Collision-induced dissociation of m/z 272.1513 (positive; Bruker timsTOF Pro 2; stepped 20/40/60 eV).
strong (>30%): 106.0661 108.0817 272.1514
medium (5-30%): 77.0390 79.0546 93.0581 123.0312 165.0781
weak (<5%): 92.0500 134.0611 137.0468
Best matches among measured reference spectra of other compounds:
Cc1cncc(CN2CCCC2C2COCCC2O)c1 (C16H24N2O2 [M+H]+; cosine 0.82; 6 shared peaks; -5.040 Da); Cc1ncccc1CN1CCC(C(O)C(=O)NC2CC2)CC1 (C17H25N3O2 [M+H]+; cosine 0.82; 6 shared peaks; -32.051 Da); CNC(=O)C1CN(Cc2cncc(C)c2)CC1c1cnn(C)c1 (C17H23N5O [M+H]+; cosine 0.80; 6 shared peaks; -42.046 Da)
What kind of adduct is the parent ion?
[M+H]+
State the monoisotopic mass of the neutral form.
271.1433
Possible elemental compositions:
C6H19ClFN9 (+1.6 ppm), C14H17N5O (+2.6 ppm), C10H22FNO6 (+3.3 ppm), C10H23ClFN3O2 (-8.3 ppm); 14 CHNOPSFCl formulas within 10 ppm
Formula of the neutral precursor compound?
C14H17N5O
Identify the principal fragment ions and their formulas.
165.0781 C7H9N4O+, 123.0312 C4H3N4O+, 108.0817 C7H10N+, 106.0661 C7H8N+, 93.0581 C6H7N+, 77.0390 C6H5+
Q: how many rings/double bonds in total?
9
Identify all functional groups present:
amide, pyridine
Report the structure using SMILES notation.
CCc1ccnc(C(=O)Nc2nnc3n2CCCC3)c1
